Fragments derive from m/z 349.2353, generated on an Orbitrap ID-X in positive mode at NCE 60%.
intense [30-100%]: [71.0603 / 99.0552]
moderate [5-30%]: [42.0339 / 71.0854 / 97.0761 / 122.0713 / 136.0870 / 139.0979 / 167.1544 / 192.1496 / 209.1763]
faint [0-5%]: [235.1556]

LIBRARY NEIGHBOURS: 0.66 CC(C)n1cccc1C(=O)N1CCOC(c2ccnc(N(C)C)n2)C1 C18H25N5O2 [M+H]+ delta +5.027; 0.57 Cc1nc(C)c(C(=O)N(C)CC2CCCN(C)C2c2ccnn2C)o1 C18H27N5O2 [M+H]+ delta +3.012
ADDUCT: [M+H]+
NEUTRAL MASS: 348.2274
FORMULA: C17H28N6O2
RDBE: 7
SMILES: CCCCCn1nc(C)c(C=NNC(=O)CC2NCCNC2=O)c1C
